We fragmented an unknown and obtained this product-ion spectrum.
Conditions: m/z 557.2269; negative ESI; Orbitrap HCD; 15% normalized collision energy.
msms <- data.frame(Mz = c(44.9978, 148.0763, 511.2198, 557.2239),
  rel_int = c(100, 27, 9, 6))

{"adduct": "[M+HCOO]-", "neutral_losses": "CH2O2 (formic acid from the adduct) to 511.2198", "formula": "C29H31F3N2O3", "smiles": "C(F)(F)(F)c1ccc(CCC2c3cc(OC)c(OC)cc3CCN2C(C(=O)NC)c2ccccc2)cc1", "name": "Almorexant"}
